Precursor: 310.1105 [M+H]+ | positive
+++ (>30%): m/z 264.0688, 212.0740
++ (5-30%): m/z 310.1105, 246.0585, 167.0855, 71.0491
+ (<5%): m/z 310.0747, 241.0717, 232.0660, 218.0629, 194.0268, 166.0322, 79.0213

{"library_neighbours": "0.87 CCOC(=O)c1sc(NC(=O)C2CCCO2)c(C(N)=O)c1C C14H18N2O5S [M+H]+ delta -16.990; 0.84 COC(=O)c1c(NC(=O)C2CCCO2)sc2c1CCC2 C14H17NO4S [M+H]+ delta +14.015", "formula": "C15H19NO4S", "fragments": "264.0688 C13H14NO3S+, 246.0585 C13H12NO2S+, 212.0740 C10H14NO2S+, 166.0322 C8H8NOS+, 71.0491 C4H7O+", "name": "ethyl 2-(oxolane-2-carbonylamino)-5,6-dihydro-4H-cyclopenta[b]thiophene-3-carboxylate", "smiles": "CCOC(=O)c1c(NC(=O)C2CCCO2)sc2c1CCC2", "instrument": "Orbitrap ID-X", "collision_energy": "NCE 20"}
